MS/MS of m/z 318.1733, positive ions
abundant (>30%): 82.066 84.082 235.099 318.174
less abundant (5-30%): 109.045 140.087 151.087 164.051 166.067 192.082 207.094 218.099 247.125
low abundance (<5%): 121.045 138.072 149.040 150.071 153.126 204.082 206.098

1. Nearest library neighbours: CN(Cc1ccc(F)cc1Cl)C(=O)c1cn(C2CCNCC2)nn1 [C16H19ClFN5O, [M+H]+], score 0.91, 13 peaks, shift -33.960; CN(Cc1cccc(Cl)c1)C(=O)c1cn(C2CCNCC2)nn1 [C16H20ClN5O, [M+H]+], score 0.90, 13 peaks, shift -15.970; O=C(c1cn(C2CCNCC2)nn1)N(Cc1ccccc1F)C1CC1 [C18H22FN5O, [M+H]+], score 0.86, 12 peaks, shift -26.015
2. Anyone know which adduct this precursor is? [M+H]+
3. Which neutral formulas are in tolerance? C13H21F2N5O2 (-1.0 ppm), C16H20FN5O (+2.6 ppm), C16H23N5S (-4.4 ppm), C13H24FN5OS (-8.0 ppm); 22 CHNOPSFCl formulas within 10 ppm
4. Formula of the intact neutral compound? C16H20FN5O
5. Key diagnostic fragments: 109.045 = fluorobenzyl; 84.082 = tetrahydropyridinium (piperidine type)
6. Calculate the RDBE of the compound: 9
7. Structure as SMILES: CN(Cc1ccccc1F)C(=O)c1cn(C2CCNCC2)nn1
8. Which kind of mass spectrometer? Bruker timsTOF Pro 2
9. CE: 20 eV
10. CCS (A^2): 175.5
